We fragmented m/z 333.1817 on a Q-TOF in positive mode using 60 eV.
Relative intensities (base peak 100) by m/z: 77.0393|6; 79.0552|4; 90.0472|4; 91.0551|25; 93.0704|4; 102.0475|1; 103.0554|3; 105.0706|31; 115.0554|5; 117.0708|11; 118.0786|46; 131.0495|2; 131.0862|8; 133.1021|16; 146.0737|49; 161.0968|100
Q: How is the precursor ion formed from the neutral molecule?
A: [M+H]+
Q: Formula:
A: C18H24N2O4
Q: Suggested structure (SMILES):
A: CC1CC(NC(=O)CNC(=O)c2ccc(C(C)(C)C)cc2)C(=O)O1
